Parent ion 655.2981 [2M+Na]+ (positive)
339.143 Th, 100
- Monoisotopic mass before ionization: 316.1535
- Best-fit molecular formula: C16H20N4O3
- Instrument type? Bruker timsTOF Pro 2
- Collision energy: 40 eV
- CCS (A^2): 241.0
